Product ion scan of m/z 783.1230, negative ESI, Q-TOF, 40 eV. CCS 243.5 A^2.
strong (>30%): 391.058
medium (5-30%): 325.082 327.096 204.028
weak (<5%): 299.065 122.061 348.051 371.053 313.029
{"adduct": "[2M-H]-", "formula": "C15H15F3N2O5S", "fragments": "327.096 C15H14F3N2O3-; 204.028 C8H5F3NO2-", "smiles": "NC(=O)C1CCS(=O)(=O)C12CN(C(=O)c1ccc(C(F)(F)F)c(O)c1)C2", "name": "2-[3-hydroxy-4-(trifluoromethyl)benzoyl]-5,5-dioxo-5lambda6-thia-2-azaspiro[3.4]octane-8-carboxamide"}
